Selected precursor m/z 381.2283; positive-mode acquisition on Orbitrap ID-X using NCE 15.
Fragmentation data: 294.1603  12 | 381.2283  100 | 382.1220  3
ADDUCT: [M+H]+
FORMULA: C22H28N4O2
CLASS: Piperazines
SMILES: Cc1cccc(C2CC(=O)c3c(C)nc(N4CCN(CCO)CC4)nc3C2)c1
